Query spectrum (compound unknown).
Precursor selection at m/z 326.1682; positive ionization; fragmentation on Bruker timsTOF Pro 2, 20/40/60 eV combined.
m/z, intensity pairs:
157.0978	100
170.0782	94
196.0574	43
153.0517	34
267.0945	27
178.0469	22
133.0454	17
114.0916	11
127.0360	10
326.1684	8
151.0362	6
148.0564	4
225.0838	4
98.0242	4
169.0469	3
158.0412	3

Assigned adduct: [M+H]+. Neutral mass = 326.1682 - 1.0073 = 325.1609 Da.
Formula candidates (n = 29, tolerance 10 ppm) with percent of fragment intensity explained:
C11H27N5O2S2 +0.9 ppm, 84%
C16H21F2N3O2 +2.3 ppm, 99%
C10H23N5O7 +3.6 ppm, 55%
C9H18F3N9O +7.0 ppm, 49%
Fragment-based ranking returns C16H21F2N3O2; error = +2.3 ppm, RDBE = 7.
Fragment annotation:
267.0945 C13H13F2N2O2+, loss of C3H9N
196.0574 C10H8F2NO+, loss of C6H14N2O
178.0469 C10H6F2N+, loss of C6H16N2O2
170.0782 C9H10F2N+, loss of C7H12N2O2
157.0978 C7H13N2O2+, loss of C9H9F2N
153.0517 C9H7F2+, loss of C7H15N3O2
151.0362 C9H5F2+, loss of C7H17N3O2
127.0360 C7H5F2+, loss of C9H17N3O2
114.0916 C6H12NO+, loss of C10H10F2N2O
Bond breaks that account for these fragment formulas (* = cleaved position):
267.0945 *C(=O)CCNC(=O)N1CCc2c(F)ccc(F)c2C1
196.0574 *C(=O)N1CCc2c(F)ccc(F)c2C1
170.0782 *N1CCc2c(F)ccc(F)c2C1
157.0978 *C(=O)NCCC(=O)NCCC
Match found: C16H21F2N3O2 / c1(F)ccc(F)c2c1CN(C(=O)NCCC(=O)NCCC)CC2
Isomers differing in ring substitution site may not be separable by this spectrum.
